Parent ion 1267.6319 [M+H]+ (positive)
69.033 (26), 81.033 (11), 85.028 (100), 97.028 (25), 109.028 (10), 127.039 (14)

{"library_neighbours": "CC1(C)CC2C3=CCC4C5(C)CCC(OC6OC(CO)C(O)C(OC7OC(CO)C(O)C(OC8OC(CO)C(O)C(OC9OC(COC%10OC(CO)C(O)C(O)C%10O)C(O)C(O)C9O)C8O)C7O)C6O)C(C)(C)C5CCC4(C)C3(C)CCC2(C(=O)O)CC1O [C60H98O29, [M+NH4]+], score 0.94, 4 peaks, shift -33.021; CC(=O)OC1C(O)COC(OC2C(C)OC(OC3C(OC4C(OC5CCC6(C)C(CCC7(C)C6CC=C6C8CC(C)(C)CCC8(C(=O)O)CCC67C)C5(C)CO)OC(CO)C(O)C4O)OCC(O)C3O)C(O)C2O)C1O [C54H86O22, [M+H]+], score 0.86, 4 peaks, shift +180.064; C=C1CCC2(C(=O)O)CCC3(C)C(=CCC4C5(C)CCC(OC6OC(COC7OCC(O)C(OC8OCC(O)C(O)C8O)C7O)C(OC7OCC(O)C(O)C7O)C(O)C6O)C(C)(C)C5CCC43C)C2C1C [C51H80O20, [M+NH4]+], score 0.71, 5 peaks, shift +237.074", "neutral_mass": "1266.6245", "formula": "C60H98O28", "fragments": "127.039 C6H7O3+; 97.028 C5H5O2+; 85.028 C4H5O2+; 69.033 C4H5O+", "class": "Prenol lipids", "smiles": "CC1(C)CCC2(C(=O)OC3OC(CO)C(O)C(O)C3O)CCC3(C)C(=CCC4C5(C)CCC(OC6OC(CO)C(O)C(OC7OC(CO)C(O)C(OC8OC(CO)C(O)C(O)C8O)C7O)C6OC6OC(CO)C(O)C(O)C6O)C(C)(C)C5CCC43C)C2C1", "name": "Congmunoside X", "main_family": "Araliaceae", "instrument": "Orbitrap ID-X", "collision_energy": "NCE 60"}
